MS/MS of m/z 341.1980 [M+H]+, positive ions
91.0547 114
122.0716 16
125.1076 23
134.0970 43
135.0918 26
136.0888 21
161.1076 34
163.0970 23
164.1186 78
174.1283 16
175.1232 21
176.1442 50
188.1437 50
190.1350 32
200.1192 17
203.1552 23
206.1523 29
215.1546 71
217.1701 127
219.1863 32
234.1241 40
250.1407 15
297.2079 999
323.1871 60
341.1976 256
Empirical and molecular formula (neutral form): C19H24N4O2
Precursor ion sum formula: C19H25N4O2+
Q: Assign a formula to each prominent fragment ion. 297.2079 C18H25N4+, 217.1701 C14H21N2+, 215.1546 C14H19N2+, 164.1186 C9H14N3+, 91.0547 C7H7+
Predicted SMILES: CCCC1CN(c2ccc(C(=O)O)nn2)CCN1Cc1ccccc1
Instrument: Bruker timsTOF Pro 2
Which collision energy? 20 eV
CCS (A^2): 184.3
